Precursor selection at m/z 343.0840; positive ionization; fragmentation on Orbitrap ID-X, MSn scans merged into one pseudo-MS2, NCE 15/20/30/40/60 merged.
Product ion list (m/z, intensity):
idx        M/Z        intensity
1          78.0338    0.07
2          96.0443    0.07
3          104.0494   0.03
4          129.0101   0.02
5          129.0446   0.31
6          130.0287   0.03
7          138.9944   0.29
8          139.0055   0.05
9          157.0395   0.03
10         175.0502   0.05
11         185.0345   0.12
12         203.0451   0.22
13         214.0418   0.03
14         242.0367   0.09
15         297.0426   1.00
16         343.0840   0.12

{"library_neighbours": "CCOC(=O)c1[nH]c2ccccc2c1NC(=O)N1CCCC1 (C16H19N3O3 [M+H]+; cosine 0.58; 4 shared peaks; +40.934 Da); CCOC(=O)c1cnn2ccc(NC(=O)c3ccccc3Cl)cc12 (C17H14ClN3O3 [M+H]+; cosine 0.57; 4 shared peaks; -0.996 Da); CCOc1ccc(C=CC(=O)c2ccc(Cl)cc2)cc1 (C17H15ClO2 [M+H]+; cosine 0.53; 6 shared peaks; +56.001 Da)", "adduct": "[M+H]+", "neutral_mass": "342.0771", "candidate_formulas": "C14H19ClF3O2P (+1.2 ppm), C18H15ClN2O3 (-1.2 ppm), C12H16F2O9 (+1.4 ppm), C11H11F5N4O3 (+4.7 ppm); 48 CHNOPSFCl formulas within 5 ppm", "formula": "C18H15ClN2O3", "fragments": "297.0426 C16H10ClN2O2+, 203.0451 C10H7N2O3+, 185.0345 C10H5N2O2+, 138.9944 C7H4ClO+, 129.0446 C8H5N2+", "neutral_losses": "C2H6O (ethanol) to 297.0426", "smiles": "CCOC(=O)c1c(N)c(C(=O)c2ccc(Cl)cc2)n2ccccc12"}
